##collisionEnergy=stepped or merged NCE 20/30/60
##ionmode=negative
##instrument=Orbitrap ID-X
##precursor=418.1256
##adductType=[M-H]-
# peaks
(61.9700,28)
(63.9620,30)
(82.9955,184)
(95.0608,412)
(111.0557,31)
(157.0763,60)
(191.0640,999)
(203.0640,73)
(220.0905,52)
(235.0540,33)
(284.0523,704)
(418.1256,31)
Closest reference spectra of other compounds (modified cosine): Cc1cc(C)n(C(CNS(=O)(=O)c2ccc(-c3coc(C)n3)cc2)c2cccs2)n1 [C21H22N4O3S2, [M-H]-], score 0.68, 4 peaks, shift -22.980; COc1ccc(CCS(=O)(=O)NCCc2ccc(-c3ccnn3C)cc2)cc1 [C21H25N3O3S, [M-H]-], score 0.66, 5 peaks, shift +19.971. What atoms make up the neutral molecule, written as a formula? C20H25N3O3S2. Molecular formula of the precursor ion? C20H24N3O3S2-. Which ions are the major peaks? 284.0523 C11H14N3O2S2-, 220.0905 C11H14N3S-, 203.0640 C11H11N2S-, 191.0640 C10H11N2S-, 95.0608 C5H7N2-, 82.9955 C4H3S-, 63.9620 O2S-. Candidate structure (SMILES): COc1ccc(CCS(=O)(=O)NCC(c2ccsc2)n2nc(C)cc2C)cc1.
